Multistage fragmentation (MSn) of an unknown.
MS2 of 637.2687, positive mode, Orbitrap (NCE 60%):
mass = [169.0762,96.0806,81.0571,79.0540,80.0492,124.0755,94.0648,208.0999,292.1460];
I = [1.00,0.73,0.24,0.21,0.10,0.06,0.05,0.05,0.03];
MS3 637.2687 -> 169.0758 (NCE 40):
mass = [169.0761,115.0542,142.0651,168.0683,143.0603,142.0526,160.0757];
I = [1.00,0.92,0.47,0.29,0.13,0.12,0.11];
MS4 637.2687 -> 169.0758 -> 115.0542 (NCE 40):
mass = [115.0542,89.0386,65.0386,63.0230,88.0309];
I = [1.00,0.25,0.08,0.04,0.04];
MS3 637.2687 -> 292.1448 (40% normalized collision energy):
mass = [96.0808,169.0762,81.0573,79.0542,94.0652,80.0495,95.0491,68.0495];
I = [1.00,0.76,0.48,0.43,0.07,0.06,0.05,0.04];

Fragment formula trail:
C32H36F3N8OS+ -(C14H18F3N5S)-> C18H18N3O+
Q: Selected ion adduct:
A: [M+H]+
Q: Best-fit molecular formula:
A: C32H35F3N8OS
Q: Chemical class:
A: Indoles and derivatives / N-alkylindoles
Q: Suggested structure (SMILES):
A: CNc1nc(NC2CCN(Cc3ccc4c(cc(C#N)n4CC45CC(NC=O)(C4)C5)c3C)CC2)c2cc(CC(F)(F)F)sc2n1
